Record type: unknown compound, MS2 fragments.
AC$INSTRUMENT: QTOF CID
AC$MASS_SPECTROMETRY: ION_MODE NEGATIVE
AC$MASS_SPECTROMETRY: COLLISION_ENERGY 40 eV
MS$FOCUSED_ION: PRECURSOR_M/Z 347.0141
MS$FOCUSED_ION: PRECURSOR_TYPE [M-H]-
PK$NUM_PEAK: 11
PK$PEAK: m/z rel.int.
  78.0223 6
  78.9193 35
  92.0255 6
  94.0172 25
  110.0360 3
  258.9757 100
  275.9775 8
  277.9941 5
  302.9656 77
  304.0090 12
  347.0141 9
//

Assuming [M-H]-, what neutral mass results? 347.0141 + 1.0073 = 348.0214 Da.
Elemental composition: C14H13BrN4O2, -2.3 ppm, RDBE 10.
Main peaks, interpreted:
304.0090 C13H11BrN3O-, loss of isocyanic acid (CHNO)
302.9656 C12H6BrN3O2-, loss of C2H6N
277.9941 C11H9BrN3O-, loss of C3H3NO
275.9775 C11H7BrN3O-, loss of C3H5NO
94.0172 C4H2N2O-, loss of C10H10BrN2O
92.0255 C4H2N3-, loss of C10H10BrNO2
78.9193 Br-, loss of C14H12N4O2; bromide
78.0223 C4H2N2-, loss of C10H10BrN2O2
Which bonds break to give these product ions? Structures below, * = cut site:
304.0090 *CCN(C(=O)c1cn[nH]c1)C(*)c1cccc(Br)c1
302.9656 *C(=O)C(c1cccc(Br)c1)N(*)C(=O)c1cn[nH]c1
277.9941 *C(c1cccc(Br)c1)N(*)C(=O)c1cn[nH]c1
275.9775 *C(c1cccc(Br)c1)N(*)C(=O)c1cn[nH]c1
The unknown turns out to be 3-(3-bromophenyl)-4-(1H-pyrazole-4-carbonyl)piperazin-2-one; its formula is C14H13BrN4O2 and its SMILES is O=C1NCCN(C(=O)c2cn[nH]c2)C1c1cccc(Br)c1.
